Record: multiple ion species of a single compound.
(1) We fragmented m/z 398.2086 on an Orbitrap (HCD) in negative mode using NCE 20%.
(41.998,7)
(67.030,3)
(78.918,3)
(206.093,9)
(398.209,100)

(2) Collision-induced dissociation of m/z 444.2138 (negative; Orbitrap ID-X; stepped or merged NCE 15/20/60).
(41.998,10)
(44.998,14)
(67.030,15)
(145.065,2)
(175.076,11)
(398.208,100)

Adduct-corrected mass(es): 399.2159 from 398.2086 as [M-H]-; 399.2156 from 444.2138 as [M+HCOO]-.
1. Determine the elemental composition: C22H29N3O4
2. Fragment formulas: from the [M+HCOO]- precursor, 398.208 C22H28N3O4-, 175.076 C11H11O2-, 67.030 C3H3N2-, 41.998 CNO-
3. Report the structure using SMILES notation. COc1ccc(C2(C(=O)NC3CC(Cn4ccnc4)CC3O)CCOCC2)cc1
